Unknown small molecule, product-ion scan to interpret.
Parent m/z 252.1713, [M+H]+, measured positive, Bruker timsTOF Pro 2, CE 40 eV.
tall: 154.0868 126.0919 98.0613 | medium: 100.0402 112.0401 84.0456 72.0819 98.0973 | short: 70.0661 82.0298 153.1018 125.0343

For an [M+H]+ ion, the uncharged species has mass 252.1713 - 1.0073 = 251.1640 Da.
A 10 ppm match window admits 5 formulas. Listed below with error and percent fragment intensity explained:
C10H22FN3O3 -2.0 ppm, 5%
C13H21N3O2 +2.6 ppm, 100%
C8H22ClN7 +6.0 ppm, 39%
m/z 98.0613 fits C13H21N3O2 (as C5H8NO+) and rules out C8H22ClN7.
Formula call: C13H21N3O2 | +2.6 ppm | RDBE 5
Main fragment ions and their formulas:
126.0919 C7H12NO+, loss of C6H10N2O
98.0973 C6H12N+, loss of C7H10N2O2
98.0613 C5H8NO+, loss of C8H14N2O
84.0456 C4H6NO+, loss of C9H16N2O
72.0819 C4H10N+, loss of C9H12N2O2
Substructure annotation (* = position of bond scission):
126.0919 *CCC(=O)N1CCCC1
98.0613 *C(=O)N1CCCC1
72.0819 *N1CCCC1
Formula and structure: C13H21N3O2; C1CCN(C(=O)CCc2nc(C(C)(C)C)no2)C1
